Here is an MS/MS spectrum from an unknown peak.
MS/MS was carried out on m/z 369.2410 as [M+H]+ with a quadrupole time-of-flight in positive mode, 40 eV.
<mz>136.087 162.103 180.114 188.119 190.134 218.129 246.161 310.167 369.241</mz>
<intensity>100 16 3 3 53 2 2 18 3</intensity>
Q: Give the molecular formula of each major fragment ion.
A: 310.167 C17H20N5O+; 190.134 C11H16N3+; 180.114 C9H14N3O+; 162.103 C9H12N3+; 136.087 C7H10N3+
Q: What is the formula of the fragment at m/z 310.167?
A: C17H20N5O+
Q: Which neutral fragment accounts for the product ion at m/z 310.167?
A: C3H9N
Q: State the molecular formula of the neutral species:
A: C20H28N6O
Q: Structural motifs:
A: amide; aniline nitrogen; pyridine; piperidine; pyrimidine
Q: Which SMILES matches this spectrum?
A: CCCNC(=O)c1ccc(NC2CCN(c3cc(CC)ncn3)CC2)nc1
